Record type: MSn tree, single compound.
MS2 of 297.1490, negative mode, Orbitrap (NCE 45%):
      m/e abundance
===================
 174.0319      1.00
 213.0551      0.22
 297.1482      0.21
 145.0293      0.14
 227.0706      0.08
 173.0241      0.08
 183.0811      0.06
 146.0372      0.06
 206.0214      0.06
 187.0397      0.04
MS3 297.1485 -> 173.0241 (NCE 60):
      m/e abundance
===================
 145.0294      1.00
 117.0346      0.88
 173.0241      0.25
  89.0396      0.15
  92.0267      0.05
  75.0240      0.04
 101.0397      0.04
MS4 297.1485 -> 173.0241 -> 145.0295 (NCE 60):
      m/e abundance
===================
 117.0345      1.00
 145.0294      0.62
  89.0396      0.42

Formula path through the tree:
C19H21O3- -(C9H16)-> C10H5O3- -(CO)-> C9H5O2-
In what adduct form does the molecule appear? [M-H]-. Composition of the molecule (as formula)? C19H22O3. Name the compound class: Lipids and lipid-like molecules > Prenol lipids > Terpene lactones. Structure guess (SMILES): CC(C)=CCCC(C)=CCc1c(O)ccc2ccc(=O)oc12. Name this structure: 8-geranylumbelliferone.
